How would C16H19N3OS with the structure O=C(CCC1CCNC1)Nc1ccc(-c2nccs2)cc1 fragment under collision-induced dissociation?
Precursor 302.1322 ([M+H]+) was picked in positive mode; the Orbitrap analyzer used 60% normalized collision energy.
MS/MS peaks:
<peaks>
46.9950: 0.02
58.9950: 0.02
62.0184: 0.05
67.0415: 0.03
80.0494: 0.05
82.0650: 1.00
126.0913: 0.04
175.0326: 0.04
177.0483: 0.23
</peaks>
